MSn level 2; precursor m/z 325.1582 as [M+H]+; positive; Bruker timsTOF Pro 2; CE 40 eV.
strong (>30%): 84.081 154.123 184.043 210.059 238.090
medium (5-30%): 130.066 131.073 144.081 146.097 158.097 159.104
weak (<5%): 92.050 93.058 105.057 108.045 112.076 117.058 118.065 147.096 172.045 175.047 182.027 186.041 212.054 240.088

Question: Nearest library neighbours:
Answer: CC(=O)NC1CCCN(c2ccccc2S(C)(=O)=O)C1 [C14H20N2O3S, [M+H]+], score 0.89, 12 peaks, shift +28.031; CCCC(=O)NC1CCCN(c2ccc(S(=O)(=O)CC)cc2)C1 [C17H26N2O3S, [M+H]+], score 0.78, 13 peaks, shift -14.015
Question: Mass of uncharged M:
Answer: 324.1508
Question: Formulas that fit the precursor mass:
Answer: C16H24N2O3S (+0.5 ppm), C16H21F5O (-1.0 ppm), C10H25N6O2PS (+3.7 ppm), C13H23ClF2N4O (-5.9 ppm), C12H24N2O8 (-7.2 ppm); 39 CHNOPSFCl formulas within 10 ppm
Question: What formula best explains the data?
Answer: C16H24N2O3S
Question: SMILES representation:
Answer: C(C)(C)C(=O)NC1CCCN(c2ccccc2S(C)(=O)=O)C1
